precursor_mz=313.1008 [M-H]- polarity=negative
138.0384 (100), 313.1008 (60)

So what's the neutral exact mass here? 314.1089. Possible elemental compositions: C10H21ClFN4O2P (+1.9 ppm), C10H15FN8OS (+2.3 ppm), C17H18N2O2S (-2.6 ppm); 28 CHNOPSFCl formulas within 5 ppm. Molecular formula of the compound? C17H18N2O2S. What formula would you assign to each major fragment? 138.0384 C7H8NS-. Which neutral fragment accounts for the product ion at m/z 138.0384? C10H9NO2. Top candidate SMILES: Cc1ccccc1CC(=O)Nc1sc2c(c1C(N)=O)CCC2. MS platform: Orbitrap ID-X. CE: stepped or merged NCE 20/30/60.
